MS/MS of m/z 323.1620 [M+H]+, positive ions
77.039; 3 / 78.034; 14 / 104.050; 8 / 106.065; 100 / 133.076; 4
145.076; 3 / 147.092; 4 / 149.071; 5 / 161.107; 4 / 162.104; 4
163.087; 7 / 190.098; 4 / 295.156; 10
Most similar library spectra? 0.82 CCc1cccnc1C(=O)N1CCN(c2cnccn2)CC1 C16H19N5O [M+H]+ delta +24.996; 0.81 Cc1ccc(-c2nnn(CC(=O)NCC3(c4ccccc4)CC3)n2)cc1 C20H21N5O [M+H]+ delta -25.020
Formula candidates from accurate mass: C17H18N6O (+1.6 ppm), C9H19F5N6O (+2.1 ppm), C9H22F4N6S (-4.8 ppm), C16H22N2O5 (+5.7 ppm), C15H28Cl2N2O (-9.8 ppm); 40 CHNOPSFCl formulas within 10 ppm
Composition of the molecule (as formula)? C17H18N6O
Assigned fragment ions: 163.087 C9H11N2O+; 149.071 C8H9N2O+; 106.065 C7H8N+; 104.050 C7H6N+; 78.034 C5H4N+
Anything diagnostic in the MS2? 77.039 = phenyl
Calc. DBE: 12
Write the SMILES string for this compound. CC(NC(=O)C(C)n1nnc(-c2ccccc2)n1)c1ccccn1
Instrument: Bruker timsTOF Pro 2
Collision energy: 20/40/60 eV combined
CCS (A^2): 180.2
